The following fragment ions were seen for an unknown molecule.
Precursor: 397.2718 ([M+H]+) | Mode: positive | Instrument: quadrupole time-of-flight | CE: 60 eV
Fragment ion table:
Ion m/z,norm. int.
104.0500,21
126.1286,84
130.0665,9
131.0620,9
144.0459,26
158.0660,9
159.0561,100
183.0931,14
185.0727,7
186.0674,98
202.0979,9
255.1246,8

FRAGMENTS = 255.1246 C14H15N4O+, 186.0674 C10H8N3O+, 183.0931 C12H11N2+, 144.0459 C9H6NO+, 130.0665 C9H8N+, 126.1286 C8H16N+, 104.0500 C7H6N+
FORMULA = C22H32N6O
RDBE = 10
SMILES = Cc1ccc(-n2cnnc2)c(C(=O)N2CCN(CCN3C(C)CCC3C)CC2)c1
NAME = 1-[2-(2,5-dimethylpyrrolidin-1-yl)ethyl]-4-[5-methyl-2-(4H-1,2,4-triazol-4-yl)benzoyl]piperazine
